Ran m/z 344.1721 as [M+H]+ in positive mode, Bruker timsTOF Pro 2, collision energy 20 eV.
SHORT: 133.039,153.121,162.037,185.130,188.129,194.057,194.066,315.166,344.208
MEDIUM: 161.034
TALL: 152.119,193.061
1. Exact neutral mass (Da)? 343.1644
2. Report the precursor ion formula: C17H22N5O3+
3. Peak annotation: 194.057 C8H8N3O3+; 193.061 C9H9N2O3+; 161.034 C8H5N2O2+; 152.119 C8H14N3+; 133.039 C7H5N2O+
4. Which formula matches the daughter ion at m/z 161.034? C8H5N2O2+
5. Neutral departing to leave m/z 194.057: C9H14N2
6. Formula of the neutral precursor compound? C17H21N5O3
7. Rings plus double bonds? 10
8. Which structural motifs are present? ester, methoxy, urea, pyridine, piperidine, imidazole
9. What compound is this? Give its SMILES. COC(=O)Cc1cccc(NC(=O)N2CCC(c3c[nH]cn3)CC2)n1
